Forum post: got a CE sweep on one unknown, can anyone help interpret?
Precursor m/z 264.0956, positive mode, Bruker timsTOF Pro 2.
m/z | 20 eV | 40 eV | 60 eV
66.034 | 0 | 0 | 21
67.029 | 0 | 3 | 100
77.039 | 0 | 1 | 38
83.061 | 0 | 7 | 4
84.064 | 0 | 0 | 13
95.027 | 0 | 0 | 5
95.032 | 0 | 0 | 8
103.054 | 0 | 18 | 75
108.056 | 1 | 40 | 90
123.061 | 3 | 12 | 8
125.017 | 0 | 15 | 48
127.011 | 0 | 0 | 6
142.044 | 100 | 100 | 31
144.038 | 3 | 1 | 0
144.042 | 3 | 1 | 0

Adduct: [M+H]+
Formula: C13H14FN3S
Name: 2-{[1-(4-fluorophenyl)ethyl]sulfanyl}-6-methylpyrimidin-4-amine
Smiles: c1cc(C(C)Sc2nc(C)cc(N)n2)ccc1F
